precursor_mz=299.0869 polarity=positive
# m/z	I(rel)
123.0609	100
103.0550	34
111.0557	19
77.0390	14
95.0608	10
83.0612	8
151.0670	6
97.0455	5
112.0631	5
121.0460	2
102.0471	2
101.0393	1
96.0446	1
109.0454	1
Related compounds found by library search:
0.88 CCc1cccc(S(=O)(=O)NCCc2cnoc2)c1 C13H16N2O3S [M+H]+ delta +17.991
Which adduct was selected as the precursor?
[M+H]+
Possible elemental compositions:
C11H20FO4PS (-2.6 ppm), C13H15FN2O3S (+3.0 ppm), C16H11F5 (+5.1 ppm); 52 CHNOPSFCl formulas within 10 ppm
Proposed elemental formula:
C13H15FN2O3S
What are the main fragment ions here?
123.0609 C8H8F+; 111.0557 C5H7N2O+; 77.0390 C6H5+
Which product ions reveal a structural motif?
77.0390 = phenyl
Deduced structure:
O=S(=O)(NCCc1cnoc1)c1cc(C)c(F)c(C)c1
Exam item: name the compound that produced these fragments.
4-fluoro-3,5-dimethyl-N-[2-(1,2-oxazol-4-yl)ethyl]benzene-1-sulfonamide
Which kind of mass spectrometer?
Bruker timsTOF Pro 2
Which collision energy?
40 eV
